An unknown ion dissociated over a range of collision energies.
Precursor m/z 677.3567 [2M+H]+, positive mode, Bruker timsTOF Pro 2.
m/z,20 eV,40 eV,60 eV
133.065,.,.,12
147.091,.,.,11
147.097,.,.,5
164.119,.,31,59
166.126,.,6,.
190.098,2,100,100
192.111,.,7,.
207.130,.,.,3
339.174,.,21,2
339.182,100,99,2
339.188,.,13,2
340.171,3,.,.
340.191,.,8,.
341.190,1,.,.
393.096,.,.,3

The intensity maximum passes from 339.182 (C19H23N4O2+) at low energy to 190.098 (C10H12N3O+) at high energy.
Question: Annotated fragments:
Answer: 339.182 C19H23N4O2+, 190.098 C10H12N3O+, 164.119 C9H14N3+, 147.091 C9H11N2+, 133.065 C9H9O+
Question: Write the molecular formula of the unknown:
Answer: C19H22N4O2
Question: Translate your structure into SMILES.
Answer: O=C(NC1CCN(c2ccccn2)C1)NC1c2ccccc2CC1O
